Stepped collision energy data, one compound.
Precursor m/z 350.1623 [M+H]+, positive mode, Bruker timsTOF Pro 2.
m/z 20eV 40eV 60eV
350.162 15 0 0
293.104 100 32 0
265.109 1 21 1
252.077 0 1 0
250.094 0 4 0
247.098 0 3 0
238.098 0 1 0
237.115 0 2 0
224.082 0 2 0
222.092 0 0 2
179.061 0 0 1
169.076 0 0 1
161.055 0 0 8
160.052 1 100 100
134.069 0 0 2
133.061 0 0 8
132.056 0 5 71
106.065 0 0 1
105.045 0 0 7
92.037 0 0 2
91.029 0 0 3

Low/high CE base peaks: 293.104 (C16H13N4O2+) / 160.052 (C8H6N3O+).
Formula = C19H19N5O2
Smiles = Cc1nc2cc(C(=O)Nc3cc(C(=O)NC4CC4)ccc3C)cnc2[nH]1
